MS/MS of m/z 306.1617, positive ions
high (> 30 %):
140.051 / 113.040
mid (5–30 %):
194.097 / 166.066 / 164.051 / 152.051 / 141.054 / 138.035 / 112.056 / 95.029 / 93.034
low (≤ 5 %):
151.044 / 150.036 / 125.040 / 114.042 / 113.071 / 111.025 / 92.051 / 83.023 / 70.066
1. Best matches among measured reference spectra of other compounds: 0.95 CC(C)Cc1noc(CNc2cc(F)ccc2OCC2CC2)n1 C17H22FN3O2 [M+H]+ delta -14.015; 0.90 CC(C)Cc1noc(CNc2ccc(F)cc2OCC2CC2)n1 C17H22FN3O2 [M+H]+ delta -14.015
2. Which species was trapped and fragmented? [M+H]+
3. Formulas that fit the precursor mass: C16H20FN3O2 (+1.5 ppm), C16H23N3OS (-5.8 ppm), C14H19F4N3 (+9.5 ppm); 20 CHNOPSFCl formulas within 10 ppm
4. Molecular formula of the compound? C16H20FN3O2
5. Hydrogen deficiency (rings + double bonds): 8
6. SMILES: CCCc1noc(CNc2cc(F)ccc2OCC2CC2)n1
7. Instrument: Bruker timsTOF Pro 2
8. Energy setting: 40 eV
9. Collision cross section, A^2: 170.8
